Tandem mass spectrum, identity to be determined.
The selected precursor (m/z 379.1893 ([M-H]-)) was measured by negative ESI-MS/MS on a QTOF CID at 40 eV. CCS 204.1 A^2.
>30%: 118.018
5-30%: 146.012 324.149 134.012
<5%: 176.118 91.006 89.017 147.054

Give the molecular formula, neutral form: C20H24N6O2
Tentative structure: CCc1noc2ncc(C(=O)NCc3ccnc(N4CCN(C)CC4)c3)cc12
